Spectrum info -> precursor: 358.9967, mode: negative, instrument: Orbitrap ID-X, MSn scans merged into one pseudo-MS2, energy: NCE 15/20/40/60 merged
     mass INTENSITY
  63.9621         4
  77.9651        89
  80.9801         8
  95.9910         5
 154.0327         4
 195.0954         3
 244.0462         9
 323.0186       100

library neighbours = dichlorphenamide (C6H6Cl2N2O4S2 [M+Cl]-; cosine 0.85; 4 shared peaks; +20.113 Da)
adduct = [M+Cl]-
formula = C10H16N2O4S3
precursor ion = C10H16ClN2O4S3-
fragments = 323.0186 C10H15N2O4S3-, 244.0462 C10H14NO2S2-, 80.9801 C4HS-, 77.9651 NO2S-, 63.9621 O2S-
rdbe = 4
name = dorzolamide
smiles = O=S1(=O)c2sc(S(N)(=O)=O)cc2C(NCC)CC1C
